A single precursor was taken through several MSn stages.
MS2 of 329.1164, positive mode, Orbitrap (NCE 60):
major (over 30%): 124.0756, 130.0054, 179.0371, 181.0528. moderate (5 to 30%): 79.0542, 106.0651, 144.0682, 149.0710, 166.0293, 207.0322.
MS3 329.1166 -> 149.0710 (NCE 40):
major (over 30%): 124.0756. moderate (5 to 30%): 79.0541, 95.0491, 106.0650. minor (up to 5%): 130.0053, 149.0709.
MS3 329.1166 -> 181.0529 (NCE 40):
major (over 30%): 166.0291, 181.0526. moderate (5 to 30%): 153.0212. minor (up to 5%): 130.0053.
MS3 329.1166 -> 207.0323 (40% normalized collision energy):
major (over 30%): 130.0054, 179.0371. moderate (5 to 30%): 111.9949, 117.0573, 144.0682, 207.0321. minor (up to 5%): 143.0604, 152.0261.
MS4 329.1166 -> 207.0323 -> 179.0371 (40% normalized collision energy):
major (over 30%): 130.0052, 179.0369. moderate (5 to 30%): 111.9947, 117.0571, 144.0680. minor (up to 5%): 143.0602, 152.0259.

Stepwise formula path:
C17H18ClN4O+ -(C9H9ClN2)-> C8H9N2O+
C17H18ClN4O+ -(C8H8N2O)-> C9H10ClN2+
C17H18ClN4O+ -(C7H10N2)-> C10H8ClN2O+ -(CO)-> C9H8ClN2+
Anyone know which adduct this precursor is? [M+H]+. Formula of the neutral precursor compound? C17H17ClN4O. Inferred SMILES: CCc1nc2ccc(Cl)cn2c1C(=O)NCc1cc(C)ccn1.
